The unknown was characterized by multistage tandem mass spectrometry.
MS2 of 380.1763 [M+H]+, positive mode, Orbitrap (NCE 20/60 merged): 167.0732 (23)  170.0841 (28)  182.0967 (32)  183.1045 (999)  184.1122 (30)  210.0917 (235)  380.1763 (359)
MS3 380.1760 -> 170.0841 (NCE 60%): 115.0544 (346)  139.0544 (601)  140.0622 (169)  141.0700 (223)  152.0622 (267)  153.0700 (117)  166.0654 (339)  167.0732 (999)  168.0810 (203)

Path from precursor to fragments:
C25H22N3O+ -(C14H12NO)-> C11H10N2+
{"formula": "C25H21N3O", "name": "Wnt-C59", "smiles": "c1cc(CC(=O)Nc2ccc(-c3cccnc3)cc2)ccc1-c1ccnc(C)c1"}
